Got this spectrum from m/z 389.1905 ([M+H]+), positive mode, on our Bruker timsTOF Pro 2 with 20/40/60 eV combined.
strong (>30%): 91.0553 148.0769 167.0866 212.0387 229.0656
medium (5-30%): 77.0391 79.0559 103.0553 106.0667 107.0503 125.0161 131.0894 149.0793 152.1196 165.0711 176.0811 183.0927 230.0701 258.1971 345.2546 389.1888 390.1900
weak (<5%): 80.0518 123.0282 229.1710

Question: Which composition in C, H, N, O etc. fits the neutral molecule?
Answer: C21H28N2O3S
Question: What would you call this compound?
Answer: N-{2-methyl-5-[(1-phenylhexan-3-yl)sulfamoyl]phenyl}acetamide
Question: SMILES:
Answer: CCCC(CCc1ccccc1)NS(=O)(=O)c1ccc(C)c(NC(C)=O)c1
